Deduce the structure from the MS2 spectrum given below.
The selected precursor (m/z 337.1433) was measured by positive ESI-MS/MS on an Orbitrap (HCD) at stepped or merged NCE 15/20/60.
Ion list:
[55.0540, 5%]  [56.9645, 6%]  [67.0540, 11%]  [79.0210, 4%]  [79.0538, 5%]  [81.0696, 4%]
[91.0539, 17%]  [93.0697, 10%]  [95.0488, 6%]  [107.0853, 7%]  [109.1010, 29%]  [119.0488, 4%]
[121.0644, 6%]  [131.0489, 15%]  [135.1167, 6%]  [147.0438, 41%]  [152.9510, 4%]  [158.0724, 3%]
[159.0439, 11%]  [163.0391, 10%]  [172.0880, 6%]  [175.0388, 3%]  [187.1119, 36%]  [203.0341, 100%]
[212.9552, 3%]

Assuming [M+H-H2O]+, subtracting the adduct gives 337.1433 + 17.0033 = 354.1466 Da for the neutral.
With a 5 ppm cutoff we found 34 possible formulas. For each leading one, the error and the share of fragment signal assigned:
C19H24F2O2S +0.2 ppm, 81%
C21H22O5 -0.4 ppm, 95%
C14H22N6O3S -2.3 ppm, 96%
C18H23FO6 -3.6 ppm, 95%
Tie-break: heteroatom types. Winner C21H22O5 (-0.4 ppm, RDBE 11); runner-up C14H22N6O3S needs more element kinds.
Explaining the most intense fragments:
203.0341 C11H7O4+, loss of C10H14
159.0439 C10H7O2+, loss of C11H14O2
109.1010 C8H13+, loss of C13H8O4
93.0697 C7H9+, loss of C14H12O4
67.0540 C5H7+, loss of C16H14O4
Fragments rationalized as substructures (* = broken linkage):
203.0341 *Oc1c2ccoc2cc2oc(=O)ccc12
Our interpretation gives Notopterol (C21H22O5): CC(C)=CC(O)CC(C)=CCOc1c2ccoc2cc2oc(=O)ccc12
Natural-product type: Shikimates and Phenylpropanoids / Coumarins / Furocoumarins
